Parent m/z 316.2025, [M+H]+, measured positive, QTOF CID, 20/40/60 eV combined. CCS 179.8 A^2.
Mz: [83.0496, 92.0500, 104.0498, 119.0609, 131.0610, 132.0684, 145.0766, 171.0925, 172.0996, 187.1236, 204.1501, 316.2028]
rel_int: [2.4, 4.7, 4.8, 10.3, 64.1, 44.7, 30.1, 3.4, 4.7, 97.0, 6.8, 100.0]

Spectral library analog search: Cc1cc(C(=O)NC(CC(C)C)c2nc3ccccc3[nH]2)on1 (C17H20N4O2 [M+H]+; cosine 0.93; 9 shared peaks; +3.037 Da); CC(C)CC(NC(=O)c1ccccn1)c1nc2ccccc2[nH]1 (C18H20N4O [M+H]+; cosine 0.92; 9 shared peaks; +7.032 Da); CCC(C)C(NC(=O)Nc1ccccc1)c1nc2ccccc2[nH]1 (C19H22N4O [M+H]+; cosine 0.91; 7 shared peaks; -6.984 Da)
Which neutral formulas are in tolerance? C11H25N9S (-0.4 ppm), C9H27FN7O2P (+1.4 ppm), C18H25N3O2 (+1.7 ppm), C16H30NO3P (-3.5 ppm), C13H26ClN7 (+4.4 ppm); 18 CHNOPSFCl formulas within 10 ppm
Top-ranked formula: C18H25N3O2
Q: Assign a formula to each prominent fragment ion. 204.1501 C12H18N3+, 187.1236 C12H15N2+, 172.0996 C11H12N2+, 145.0766 C9H9N2+, 132.0684 C8H8N2+, 131.0610 C8H7N2+, 119.0609 C7H7N2+, 92.0500 C6H6N+
How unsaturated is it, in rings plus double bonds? 8
Structure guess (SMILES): CC(C)CC(NC(=O)C1COC(C)C1)c1nc2ccccc2[nH]1
